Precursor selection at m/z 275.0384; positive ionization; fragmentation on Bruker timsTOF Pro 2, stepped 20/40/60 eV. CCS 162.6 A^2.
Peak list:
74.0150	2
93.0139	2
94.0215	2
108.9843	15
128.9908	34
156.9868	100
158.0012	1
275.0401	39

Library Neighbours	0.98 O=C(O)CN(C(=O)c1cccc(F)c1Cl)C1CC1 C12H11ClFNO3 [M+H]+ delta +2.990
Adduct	[M+H]+
Neutral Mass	274.0309
Candidate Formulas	C14H8ClFN2O (+0.7 ppm), C14H11ClN2S (-7.4 ppm), C7H11FO10 (-9.1 ppm); 47 CHNOPSFCl formulas within 10 ppm
Formula	C14H8ClFN2O
Fragments	156.9868 C7H3ClFO+; 128.9908 C6H3ClF+; 108.9843 C6H2Cl+
Smiles	N#Cc1cccc(NC(=O)c2ccc(Cl)cc2F)c1
